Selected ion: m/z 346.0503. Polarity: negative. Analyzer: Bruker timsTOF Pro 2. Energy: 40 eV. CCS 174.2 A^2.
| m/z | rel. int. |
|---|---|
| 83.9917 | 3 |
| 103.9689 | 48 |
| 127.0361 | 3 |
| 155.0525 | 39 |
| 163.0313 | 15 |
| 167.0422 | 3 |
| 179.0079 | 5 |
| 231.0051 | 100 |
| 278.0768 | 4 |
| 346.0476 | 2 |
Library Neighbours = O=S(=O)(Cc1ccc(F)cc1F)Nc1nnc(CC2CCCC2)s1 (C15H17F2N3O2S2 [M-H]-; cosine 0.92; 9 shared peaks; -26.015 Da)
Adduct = [M-H]-
Neutral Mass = 347.0574
Formula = C13H15F2N3O2S2
Smiles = CC(C)Cc1nnc(NS(=O)(=O)Cc2ccc(F)cc2F)s1
